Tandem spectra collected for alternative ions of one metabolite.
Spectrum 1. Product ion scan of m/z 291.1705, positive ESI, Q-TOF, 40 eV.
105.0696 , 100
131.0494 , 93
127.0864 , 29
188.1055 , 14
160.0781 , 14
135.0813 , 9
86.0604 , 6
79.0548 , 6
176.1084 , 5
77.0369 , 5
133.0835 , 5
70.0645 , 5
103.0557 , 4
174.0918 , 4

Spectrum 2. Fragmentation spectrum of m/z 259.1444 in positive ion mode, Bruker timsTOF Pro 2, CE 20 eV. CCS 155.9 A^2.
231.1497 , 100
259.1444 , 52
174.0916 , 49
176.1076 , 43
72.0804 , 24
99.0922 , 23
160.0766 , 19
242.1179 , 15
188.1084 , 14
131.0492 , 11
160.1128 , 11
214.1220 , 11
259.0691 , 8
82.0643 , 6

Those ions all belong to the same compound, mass 290.1632 from 291.1705 as [M+H]+; 290.1633 from 259.1444 as [M+H-CH3OH]+.
{"formula": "C16H22N2O3", "fragments": "from the [M+H-CH3OH]+ precursor, 231.1497 C14H19N2O+; 176.1076 C11H14NO+; 174.0916 C11H12NO+; 99.0922 C5H11N2+; 72.0804 C4H10N+", "smiles": "COCc1cccc(CC(=O)N2CCCNC(=O)C2C)c1"}
